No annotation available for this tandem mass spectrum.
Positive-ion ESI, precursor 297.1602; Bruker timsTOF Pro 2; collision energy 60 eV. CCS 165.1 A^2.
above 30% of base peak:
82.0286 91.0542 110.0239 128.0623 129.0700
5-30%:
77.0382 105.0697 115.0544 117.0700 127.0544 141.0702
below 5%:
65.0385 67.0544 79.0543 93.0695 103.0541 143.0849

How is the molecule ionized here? [M+H]+. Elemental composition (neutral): C18H20N2O2. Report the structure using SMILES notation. O=C(Cc1ccon1)N1CC2CCCCC21c1ccccc1. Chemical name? 2-(1,2-oxazol-3-yl)-1-{6-phenyl-7-azabicyclo[4.2.0]octan-7-yl}ethan-1-one.
